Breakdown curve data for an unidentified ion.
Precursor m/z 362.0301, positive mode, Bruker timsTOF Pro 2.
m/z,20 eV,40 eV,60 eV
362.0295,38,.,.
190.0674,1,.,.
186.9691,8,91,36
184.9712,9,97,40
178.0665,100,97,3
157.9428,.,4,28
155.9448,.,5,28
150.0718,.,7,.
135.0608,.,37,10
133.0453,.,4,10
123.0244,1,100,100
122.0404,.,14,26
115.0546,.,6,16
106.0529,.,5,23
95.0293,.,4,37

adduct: [M+H]+
fragments: 184.9712 C6H6BrN2+, 178.0665 C10H9FNO+, 155.9448 C5H3BrN+, 106.0529 C6H6N2+, 95.0293 C6H4F+
formula: C16H13BrFN3O
smiles: Fc1ccc(-c2nc(CCNc3cncc(Br)c3)co2)cc1
